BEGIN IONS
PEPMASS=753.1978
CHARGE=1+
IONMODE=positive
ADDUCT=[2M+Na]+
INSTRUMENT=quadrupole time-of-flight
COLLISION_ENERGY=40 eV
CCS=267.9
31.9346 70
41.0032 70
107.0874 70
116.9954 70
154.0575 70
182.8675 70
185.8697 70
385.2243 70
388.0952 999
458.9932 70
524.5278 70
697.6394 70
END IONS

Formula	C16H17ClFN5O2
Smiles	NC(=O)C1(NC(=O)c2cn(-c3cccc(Cl)c3F)nn2)CCCCC1
Name	N-(1-carbamoylcyclohexyl)-1-(3-chloro-2-fluorophenyl)-1H-1,2,3-triazole-4-carboxamide
